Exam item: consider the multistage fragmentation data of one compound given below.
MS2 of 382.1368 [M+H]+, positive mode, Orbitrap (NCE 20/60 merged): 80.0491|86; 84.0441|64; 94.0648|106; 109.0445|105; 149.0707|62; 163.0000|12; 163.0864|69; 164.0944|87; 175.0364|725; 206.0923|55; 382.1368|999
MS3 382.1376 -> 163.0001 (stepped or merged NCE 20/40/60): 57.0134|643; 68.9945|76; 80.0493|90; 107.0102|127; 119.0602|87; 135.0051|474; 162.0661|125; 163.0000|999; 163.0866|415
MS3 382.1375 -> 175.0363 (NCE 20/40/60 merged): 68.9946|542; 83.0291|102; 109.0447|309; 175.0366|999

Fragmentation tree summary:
C18H19F3N3O3+ -(C10H13N3O2)-> C8H6F3O+
Question: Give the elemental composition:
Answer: C18H18F3N3O3
Question: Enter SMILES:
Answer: O=C(NCc1ccc(OC(F)(F)F)cc1)c1cncc(N2CCOCC2)c1
